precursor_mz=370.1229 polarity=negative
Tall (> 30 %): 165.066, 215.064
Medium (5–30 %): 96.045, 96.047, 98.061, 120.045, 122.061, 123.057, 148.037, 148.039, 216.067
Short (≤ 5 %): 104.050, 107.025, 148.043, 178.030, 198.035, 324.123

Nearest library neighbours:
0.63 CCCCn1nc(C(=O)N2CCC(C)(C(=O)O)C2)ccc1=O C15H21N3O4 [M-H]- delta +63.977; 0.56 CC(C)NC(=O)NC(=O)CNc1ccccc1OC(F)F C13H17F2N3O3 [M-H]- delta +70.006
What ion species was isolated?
[M+HCOO]-
MONOISOTOPIC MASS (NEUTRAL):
325.1238
Elemental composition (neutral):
C15H17F2N3O3
Identify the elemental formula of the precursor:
C16H18F2N3O5-
Which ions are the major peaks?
215.064 C9H9F2N2O2-; 165.066 C8H9N2O2-; 123.057 C6H7N2O-; 122.061 C7H8NO-; 96.045 C5H6NO-
Can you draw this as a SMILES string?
Cc1noc(C)c1CNC(=O)NCc1cccc(OC(F)F)c1
Which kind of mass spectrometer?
Bruker timsTOF Pro 2
Collision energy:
40 eV
CCS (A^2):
182.3
